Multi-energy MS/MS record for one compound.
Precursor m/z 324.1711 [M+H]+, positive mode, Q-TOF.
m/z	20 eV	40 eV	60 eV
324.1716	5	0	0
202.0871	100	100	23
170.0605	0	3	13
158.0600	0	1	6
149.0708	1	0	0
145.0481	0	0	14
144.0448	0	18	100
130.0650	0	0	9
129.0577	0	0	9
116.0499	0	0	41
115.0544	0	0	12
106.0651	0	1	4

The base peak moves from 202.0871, C12H12NO2+, at the lowest energy to 144.0448, C9H6NO+, at the highest.
Question: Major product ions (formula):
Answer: 202.0871 C12H12NO2+, 170.0605 C11H8NO+, 144.0448 C9H6NO+, 116.0499 C8H6N+, 115.0544 C9H7+
Question: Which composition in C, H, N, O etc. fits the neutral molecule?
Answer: C19H21N3O2
Question: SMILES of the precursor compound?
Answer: COCCn1cc(C(=O)NC(C)c2ccccn2)c2ccccc21
